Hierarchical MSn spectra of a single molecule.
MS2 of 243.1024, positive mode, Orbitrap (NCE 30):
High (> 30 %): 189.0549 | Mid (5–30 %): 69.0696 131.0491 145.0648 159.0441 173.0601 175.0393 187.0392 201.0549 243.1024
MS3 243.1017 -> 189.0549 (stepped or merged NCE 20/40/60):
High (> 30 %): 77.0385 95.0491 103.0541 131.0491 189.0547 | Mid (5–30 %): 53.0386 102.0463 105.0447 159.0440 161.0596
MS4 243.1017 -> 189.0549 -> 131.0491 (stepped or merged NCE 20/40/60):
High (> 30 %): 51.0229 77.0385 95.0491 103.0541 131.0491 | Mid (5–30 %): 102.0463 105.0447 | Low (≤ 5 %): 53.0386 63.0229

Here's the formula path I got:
C15H15O3+ -(C4H6)-> C11H9O3+ -(C2H2O2)-> C9H7O+
ADDUCT	[M+H-2H2O]+
FORMULA	C15H18O5
CLASS	Phenylpropanoids and polyketides > Coumarins and derivatives
NP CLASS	Shikimates and Phenylpropanoids; Coumarins; Simple coumarins
SMILES	COc1ccc2ccc(=O)oc2c1CC(O)C(C)(C)O
NAME	Meranzin
